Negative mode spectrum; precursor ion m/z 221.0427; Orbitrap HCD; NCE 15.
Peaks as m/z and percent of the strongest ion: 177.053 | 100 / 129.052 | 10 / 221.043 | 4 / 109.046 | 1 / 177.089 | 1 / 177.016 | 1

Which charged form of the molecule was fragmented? [M-H]-
Possible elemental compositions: C7H6N6O3 (-0.7 ppm), C15H10S (-1.6 ppm), C9H9F3O3 (-1.8 ppm); 7 CHNOPSFCl formulas within 5 ppm
Formula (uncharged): C9H9F3O3
Looking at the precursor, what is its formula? C9H8F3O3-
Assigned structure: CC(C)c1occ(C(F)(F)F)c1C(=O)O
Proposed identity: 2-(propan-2-yl)-4-(trifluoromethyl)furan-3-carboxylic acid
